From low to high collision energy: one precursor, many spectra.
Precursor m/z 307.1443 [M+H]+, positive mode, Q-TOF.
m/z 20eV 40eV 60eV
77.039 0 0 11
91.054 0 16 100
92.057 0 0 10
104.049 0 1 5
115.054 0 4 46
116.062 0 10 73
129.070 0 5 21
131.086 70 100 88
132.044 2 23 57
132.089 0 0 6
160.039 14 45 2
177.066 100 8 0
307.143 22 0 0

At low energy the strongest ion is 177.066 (C9H9N2O2+), but at high energy 91.054 (C7H7+) outgrows it.
Label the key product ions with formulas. 177.066 C9H9N2O2+; 160.039 C9H6NO2+; 132.044 C8H6NO+; 131.086 C10H11+; 129.070 C10H9+; 116.062 C9H8+; 115.054 C9H7+; 91.054 C7H7+
Composition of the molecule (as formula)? C19H18N2O2
Any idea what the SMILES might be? C(=O)(NC1CCc2cc(C)ccc21)c1cccc2c1CNC2=O
Which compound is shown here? N-(5-methyl-2,3-dihydro-1H-inden-1-yl)-1-oxo-2,3-dihydro-1H-isoindole-4-carboxamide
